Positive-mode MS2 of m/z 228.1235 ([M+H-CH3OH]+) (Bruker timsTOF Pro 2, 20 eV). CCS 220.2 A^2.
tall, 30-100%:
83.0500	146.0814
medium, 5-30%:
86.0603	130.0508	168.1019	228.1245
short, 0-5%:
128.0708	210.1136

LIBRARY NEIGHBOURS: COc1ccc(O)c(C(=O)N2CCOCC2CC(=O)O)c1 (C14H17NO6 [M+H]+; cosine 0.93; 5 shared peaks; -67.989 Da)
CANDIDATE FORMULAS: C13H25NS2 (-1.6 ppm), C12H21NO5 (+1.8 ppm), C10H18FN5O2 (-7.8 ppm), C11H22N3O2P (-9.7 ppm); 7 CHNOPSFCl formulas within 10 ppm
FORMULA: C12H21NO5
PRECURSOR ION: C11H18NO4+
FRAGMENTS: 210.1136 C11H16NO3+, 168.1019 C9H14NO2+, 146.0814 C6H12NO3+, 130.0508 C5H8NO3+, 86.0603 C4H8NO+, 83.0500 C5H7O+
RDBE: 3
SMILES: O=C(O)CC1COCCN1C(=O)CC(C)(C)OC
